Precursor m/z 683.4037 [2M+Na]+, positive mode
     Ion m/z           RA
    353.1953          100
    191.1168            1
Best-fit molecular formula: C18H26N4O2. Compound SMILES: Cc1ccc(CCNC(=O)N2CCCN(C(=O)C3CC3)CC2)cn1. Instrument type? Bruker timsTOF Pro 2. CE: 20/40/60 eV combined. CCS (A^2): 252.9.
